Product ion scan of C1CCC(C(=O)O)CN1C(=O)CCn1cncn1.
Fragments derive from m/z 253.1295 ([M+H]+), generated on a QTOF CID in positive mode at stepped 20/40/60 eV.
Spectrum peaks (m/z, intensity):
Peak m/z|rel_int %|assignment
82.065|3|C5H8N+
84.081|34|C5H10N+
94.065|3|C6H8N+
112.076|5|C6H10NO+
124.050|14|C5H6N3O+
124.075|2|C7H10NO+
128.071|26|C6H10NO2+
138.091|3|C8H12NO+
156.099|2|
166.087|7|C9H12NO2+
184.097|100|C9H14NO3+
253.130|28|C11H17N4O3+
Collision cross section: 153.9
